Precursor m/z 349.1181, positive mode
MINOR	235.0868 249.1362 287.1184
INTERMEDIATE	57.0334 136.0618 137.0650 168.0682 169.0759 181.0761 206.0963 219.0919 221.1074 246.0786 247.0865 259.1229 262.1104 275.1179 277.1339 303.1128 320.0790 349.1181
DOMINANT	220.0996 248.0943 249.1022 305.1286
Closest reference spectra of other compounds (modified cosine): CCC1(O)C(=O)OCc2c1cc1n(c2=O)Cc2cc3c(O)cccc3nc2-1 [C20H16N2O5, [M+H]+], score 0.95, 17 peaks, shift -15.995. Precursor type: [M+H]+. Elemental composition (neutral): C20H16N2O4. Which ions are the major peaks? 305.1286 C19H17N2O2+, 249.1022 C16H13N2O+, 248.0943 C16H12N2O+, 221.1074 C15H13N2+, 220.0996 C15H12N2+. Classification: Alkaloids and derivatives / Camptothecins. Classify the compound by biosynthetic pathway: Alkaloids > Tryptophan alkaloids > Pyrroloquinoline alkaloids. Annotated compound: camptothecin. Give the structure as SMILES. c12ccccc1cc1c(n2)-c2cc3c(c(=O)n2C1)COC(=O)C3(O)CC. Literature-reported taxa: Camptotheca acuminata, Nothapodytes nimmoniana, among others. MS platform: Orbitrap ID-X. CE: NCE 45%.
